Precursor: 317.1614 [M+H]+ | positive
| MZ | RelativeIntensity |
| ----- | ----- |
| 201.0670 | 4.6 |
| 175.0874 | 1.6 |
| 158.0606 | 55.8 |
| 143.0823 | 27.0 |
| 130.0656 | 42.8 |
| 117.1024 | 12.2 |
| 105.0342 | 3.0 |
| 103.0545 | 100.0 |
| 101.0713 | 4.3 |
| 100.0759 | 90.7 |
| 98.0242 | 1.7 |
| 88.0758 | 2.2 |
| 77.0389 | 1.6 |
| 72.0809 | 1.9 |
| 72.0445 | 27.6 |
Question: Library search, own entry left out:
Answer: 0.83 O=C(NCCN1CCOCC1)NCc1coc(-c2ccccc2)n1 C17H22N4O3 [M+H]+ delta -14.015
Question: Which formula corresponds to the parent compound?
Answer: C16H20N4O3
Question: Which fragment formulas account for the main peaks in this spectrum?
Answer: 158.0606 C10H8NO+; 143.0823 C6H11N2O2+; 130.0656 C9H8N+; 100.0759 C5H10NO+; 72.0445 C3H6NO+
Question: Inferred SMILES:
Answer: CN(C)C(=O)CCNC(=O)NCc1coc(-c2ccccc2)n1
Question: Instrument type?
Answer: Bruker timsTOF Pro 2
Question: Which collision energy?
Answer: 40 eV
Question: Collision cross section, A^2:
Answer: 175.8
